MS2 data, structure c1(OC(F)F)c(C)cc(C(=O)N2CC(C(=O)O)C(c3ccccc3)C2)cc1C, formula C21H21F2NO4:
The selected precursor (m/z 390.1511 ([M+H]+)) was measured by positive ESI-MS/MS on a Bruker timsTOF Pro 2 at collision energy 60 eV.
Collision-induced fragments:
77.0392 = 14, 91.0547 = 8, 93.0705 = 6, 97.0453 = 3, 103.0545 = 15, 121.0652 = 14, 123.0609 = 27, 128.0620 = 2, 149.0600 = 100, 199.0568 = 23
CCS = 193.9
